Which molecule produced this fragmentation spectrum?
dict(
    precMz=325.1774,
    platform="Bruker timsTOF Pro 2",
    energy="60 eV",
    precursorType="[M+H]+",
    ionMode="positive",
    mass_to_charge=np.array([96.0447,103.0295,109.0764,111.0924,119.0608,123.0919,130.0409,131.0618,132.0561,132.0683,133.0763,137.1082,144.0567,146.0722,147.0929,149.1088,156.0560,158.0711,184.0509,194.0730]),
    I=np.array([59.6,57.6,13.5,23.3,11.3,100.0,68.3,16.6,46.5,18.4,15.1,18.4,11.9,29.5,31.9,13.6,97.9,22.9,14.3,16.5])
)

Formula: C17H20N6O
Smiles: Cc1nn(C)c(C)c1C1C(Nc2ccc(C#N)cn2)CC(=O)N1C
